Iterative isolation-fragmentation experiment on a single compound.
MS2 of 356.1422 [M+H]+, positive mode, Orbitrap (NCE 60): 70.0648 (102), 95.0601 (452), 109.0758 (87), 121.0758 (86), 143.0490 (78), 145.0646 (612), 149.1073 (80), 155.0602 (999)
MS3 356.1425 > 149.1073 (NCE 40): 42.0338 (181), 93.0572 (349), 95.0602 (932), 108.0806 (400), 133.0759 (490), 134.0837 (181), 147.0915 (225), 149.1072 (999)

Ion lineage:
C19H22N3O2S+ -(C10H9NO2S)-> C9H13N2+
1. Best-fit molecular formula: C19H21N3O2S
2. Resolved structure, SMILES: Cn1cc(C2CCCN(S(=O)(=O)c3cccc4ccccc34)C2)cn1
